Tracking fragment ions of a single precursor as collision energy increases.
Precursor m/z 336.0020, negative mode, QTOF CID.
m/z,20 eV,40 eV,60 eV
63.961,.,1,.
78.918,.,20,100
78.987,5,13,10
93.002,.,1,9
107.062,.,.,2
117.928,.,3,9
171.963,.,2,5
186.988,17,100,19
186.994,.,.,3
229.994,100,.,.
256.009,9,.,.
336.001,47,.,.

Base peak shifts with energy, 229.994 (C7H9BrN3O-) first, then 78.918 (Br-) at the top of the ramp.
Which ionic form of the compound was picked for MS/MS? [M-H]-
What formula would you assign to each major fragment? 229.994 C7H9BrN3O-; 186.988 C6H8BrN2-; 78.987 CH3O2S-; 78.918 Br-
Give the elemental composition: C10H16BrN3O3S
Structure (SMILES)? C(CS(C)(=O)=O)NC(=O)c1[nH]nc(C(C)C)c1Br
